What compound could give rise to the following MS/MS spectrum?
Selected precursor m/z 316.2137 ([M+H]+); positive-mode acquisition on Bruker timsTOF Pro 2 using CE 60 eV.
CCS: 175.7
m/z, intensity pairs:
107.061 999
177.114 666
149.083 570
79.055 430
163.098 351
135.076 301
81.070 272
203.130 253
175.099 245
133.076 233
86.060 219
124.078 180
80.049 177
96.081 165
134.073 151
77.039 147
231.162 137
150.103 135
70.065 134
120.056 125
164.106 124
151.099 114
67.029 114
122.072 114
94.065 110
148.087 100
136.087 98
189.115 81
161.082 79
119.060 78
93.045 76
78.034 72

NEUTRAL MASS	315.2059
PRECURSOR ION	C17H26N5O+
FRAGMENTS	203.130 C11H15N4+, 177.114 C9H13N4+, 175.099 C9H11N4+, 163.098 C8H11N4+, 149.083 C7H9N4+, 133.076 C8H9N2+, 81.070 C6H9+, 79.055 C6H7+
FORMULA	C17H25N5O
RDBE	8
GROUPS	lactam, aniline nitrogen, pyrimidine
SMILES	O=C1CCCN1C1CCCN(c2cc(NC3CC3)ncn2)CC1
